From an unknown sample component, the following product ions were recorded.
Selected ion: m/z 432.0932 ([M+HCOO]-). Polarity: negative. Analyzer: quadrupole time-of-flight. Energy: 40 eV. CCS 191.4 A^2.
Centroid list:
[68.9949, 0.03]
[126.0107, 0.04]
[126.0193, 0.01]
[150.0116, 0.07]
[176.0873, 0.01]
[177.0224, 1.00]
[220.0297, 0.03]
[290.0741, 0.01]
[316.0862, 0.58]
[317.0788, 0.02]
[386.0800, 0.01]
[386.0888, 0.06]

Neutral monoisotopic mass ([M+HCOO]-): 432.0932 - 44.9982 = 387.0950 Da
Mass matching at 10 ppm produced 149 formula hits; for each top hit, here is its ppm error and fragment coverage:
C14H22N5O2PS2 -0.7 ppm, 100%
C15H13F4N5O3 -1.2 ppm, 100%
C18H12F3N5O2 +1.8 ppm, 100%
C17H17ClF3N3O2 -3.0 ppm, 98%
Fragment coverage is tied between C17H17ClF3N3O2 and C15H13F4N5O3; the assignment is C17H17ClF3N3O2 (-3.0 ppm, RDBE 9).
Which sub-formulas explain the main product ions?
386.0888 C17H16ClF3N3O2-, loss of formic acid from the adduct (CH2O2)
316.0862 C16H15ClN3O2-, loss of C2H3F3O2
177.0224 C9H6ClN2-, loss of C9H12F3NO4
Fragment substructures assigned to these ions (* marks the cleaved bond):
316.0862 *C1(O)CCCN(C(=O)c2cnn(-c3cccc(Cl)c3)c2)CC1
177.0224 *c1cnn(-c2cccc(Cl)c2)c1
Conclusion: 1-[1-(3-chlorophenyl)-1H-pyrazole-4-carbonyl]-4-(trifluoromethyl)azepan-4-ol, C17H17ClF3N3O2, O=C(c1cnn(-c2cccc(Cl)c2)c1)N1CCCC(O)(C(F)(F)F)CC1.
